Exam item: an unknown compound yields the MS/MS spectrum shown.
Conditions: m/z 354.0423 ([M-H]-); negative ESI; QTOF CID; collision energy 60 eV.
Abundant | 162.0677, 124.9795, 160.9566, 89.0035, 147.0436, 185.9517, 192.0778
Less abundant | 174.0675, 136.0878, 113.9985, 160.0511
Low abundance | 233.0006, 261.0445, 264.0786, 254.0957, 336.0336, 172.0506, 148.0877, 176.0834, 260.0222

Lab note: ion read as [M-H]-, so M = 354.0423 + 1.0073 = 355.0496 Da.
Accurate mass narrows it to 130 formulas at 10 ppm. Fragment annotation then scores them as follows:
C8H15Cl2N9OS -0.4 ppm, 99%
C15H15Cl2N3O3 +1.5 ppm, 100%
C14H15ClN3O4P +2.0 ppm, 100%
C12H14N5O4PS -2.4 ppm, 100%
Tie-break: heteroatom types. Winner C15H15Cl2N3O3 (+1.5 ppm, RDBE 9); runner-up C14H15ClN3O4P needs more element kinds.
Fragment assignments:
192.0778 C9H10N3O2-, loss of C6H4Cl2O
185.9517 C7H2Cl2NO-, loss of C8H12N2O2
174.0675 C9H8N3O-, loss of C6H6Cl2O2
162.0677 C8H8N3O-, loss of C7H6Cl2O2
160.9566 C6H3Cl2O-, loss of C9H11N3O2
160.0511 C8H6N3O-, loss of C7H8Cl2O2
136.0878 C7H10N3-, loss of C8H4Cl2O3
124.9795 C6H2ClO-, loss of C9H12ClN3O2
89.0035 C6HO-, loss of C9H13Cl2N3O2
Observed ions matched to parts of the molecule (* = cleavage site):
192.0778 *C(=O)Nc1cc(C2CCOCC2)[nH]n1
185.9517 *NC(=O)c1c(*)cc(Cl)cc1Cl
160.9566 *c1c(O)cc(Cl)cc1Cl
Pretty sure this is C1COCCC1c1cc(NC(=O)c2c(O)cc(Cl)cc2Cl)n[nH]1 - formula checks out as C15H15Cl2N3O3.
